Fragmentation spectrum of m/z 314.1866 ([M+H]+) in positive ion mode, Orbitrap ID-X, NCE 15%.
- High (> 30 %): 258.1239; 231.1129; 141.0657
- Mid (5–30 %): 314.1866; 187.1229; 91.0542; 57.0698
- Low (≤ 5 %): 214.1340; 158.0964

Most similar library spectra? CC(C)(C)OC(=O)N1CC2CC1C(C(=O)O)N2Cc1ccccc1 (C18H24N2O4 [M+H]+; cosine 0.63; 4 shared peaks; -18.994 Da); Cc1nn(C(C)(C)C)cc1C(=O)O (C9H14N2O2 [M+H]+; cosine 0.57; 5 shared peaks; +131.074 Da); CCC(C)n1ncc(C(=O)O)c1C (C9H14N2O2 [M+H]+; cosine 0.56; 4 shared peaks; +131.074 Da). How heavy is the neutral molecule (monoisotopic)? 313.1790. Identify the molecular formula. C18H23N3O2. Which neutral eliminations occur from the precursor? C4H8 (butene) to 258.1239, C5H8O2 (a Boc group, as isobutene + CO2) to 214.1340. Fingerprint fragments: 91.0542 = benzyl/tropylium, 57.0698 = butyl cation. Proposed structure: CC(C)(C)OC(=O)N1CC2CC1C(C#N)N2Cc1ccccc1.
